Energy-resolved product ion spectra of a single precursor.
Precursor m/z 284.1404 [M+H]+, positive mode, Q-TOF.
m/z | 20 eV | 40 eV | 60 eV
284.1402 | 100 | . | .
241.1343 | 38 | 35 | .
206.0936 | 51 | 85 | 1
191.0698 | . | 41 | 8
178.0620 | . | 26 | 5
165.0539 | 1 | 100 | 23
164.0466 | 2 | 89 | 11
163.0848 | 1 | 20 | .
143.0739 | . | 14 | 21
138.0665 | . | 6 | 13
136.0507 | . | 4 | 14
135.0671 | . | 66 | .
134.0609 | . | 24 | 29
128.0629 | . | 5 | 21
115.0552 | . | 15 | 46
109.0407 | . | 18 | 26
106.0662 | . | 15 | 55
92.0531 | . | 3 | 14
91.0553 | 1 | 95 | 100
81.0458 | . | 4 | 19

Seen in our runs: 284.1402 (C16H18N3O2+) tops the low-energy scan, 91.0553 (C7H7+) tops the high-energy scan.
What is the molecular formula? C16H17N3O2. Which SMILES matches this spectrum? C=CCN1CC2=C(C1=O)C(c1ccccc1)NC(=O)N2C.
